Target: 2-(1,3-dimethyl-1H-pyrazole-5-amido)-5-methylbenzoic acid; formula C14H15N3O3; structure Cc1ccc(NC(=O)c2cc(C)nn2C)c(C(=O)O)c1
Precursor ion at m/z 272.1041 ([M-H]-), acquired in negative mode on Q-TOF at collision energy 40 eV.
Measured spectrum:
peak_mz: 81.046, RelativeIntensity: 283, ann: C4H5N2- / peak_mz: 95.062, RelativeIntensity: 1000, ann: C5H7N2- / peak_mz: 104.050, RelativeIntensity: 28, ann: C7H6N- / peak_mz: 106.067, RelativeIntensity: 158, ann: C7H8N- / peak_mz: 142.065, RelativeIntensity: 26 / peak_mz: 143.069, RelativeIntensity: 20 / peak_mz: 145.054, RelativeIntensity: 22, ann: C9H7NO- / peak_mz: 146.059, RelativeIntensity: 29 / peak_mz: 172.063, RelativeIntensity: 64 / peak_mz: 185.070, RelativeIntensity: 40 / peak_mz: 228.113, RelativeIntensity: 40, ann: C13H14N3O-
Collision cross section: 166.9
